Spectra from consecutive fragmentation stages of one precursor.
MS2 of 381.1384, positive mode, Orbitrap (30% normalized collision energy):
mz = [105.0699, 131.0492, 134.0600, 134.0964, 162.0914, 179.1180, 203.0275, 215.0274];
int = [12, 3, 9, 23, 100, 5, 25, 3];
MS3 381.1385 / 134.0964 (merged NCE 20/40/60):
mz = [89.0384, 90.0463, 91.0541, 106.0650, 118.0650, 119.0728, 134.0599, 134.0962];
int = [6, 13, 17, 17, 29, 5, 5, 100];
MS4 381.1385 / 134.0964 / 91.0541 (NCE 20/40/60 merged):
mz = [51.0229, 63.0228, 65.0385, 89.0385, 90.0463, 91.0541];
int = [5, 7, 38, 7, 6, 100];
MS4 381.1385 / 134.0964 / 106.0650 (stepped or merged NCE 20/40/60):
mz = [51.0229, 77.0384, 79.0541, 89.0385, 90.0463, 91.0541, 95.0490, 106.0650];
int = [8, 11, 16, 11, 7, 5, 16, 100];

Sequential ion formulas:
C20H21N4O2S+, minus C11H9N3O2S gives C9H12N+, minus C2H5N gives C7H7+
C20H21N4O2S+, minus C11H9N3O2S gives C9H12N+, minus C2H4 gives C7H8N+
Which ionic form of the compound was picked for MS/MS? [M+H]+
Write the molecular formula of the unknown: C20H20N4O2S
Any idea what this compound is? N-{[4-(dimethylcarbamoyl)phenyl]methyl}-5-(phenylamino)-1,3-thiazole-4-carboxamide
What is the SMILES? CN(C)C(=O)c1ccc(CNC(=O)c2ncsc2Nc2ccccc2)cc1
